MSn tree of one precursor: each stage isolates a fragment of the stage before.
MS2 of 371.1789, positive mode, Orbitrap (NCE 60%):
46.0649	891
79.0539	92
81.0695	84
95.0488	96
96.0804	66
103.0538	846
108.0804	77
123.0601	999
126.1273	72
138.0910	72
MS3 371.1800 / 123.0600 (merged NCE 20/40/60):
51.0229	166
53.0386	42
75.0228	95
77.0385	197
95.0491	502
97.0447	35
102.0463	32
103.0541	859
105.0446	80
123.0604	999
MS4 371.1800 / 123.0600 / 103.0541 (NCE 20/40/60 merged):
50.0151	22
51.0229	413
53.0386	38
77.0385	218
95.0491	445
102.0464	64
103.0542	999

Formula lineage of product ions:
C18H28FN2O3S+, minus C10H20N2O3S gives C8H8F+, minus FH gives C8H7+
What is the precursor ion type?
[M+H]+
What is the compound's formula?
C18H27FN2O3S
Resolved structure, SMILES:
CN(C)C1CCC2C(C1)OCCN2S(=O)(=O)CCc1ccc(F)cc1
